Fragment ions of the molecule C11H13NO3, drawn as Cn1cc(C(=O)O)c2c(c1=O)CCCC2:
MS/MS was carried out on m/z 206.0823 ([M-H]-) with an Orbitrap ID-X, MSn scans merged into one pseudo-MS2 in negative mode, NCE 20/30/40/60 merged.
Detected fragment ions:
(206.082 | 215)|(162.092 | 999)|(160.076 | 57)|(147.069 | 66)|(146.061 | 76)|(144.045 | 22)|(134.061 | 23)
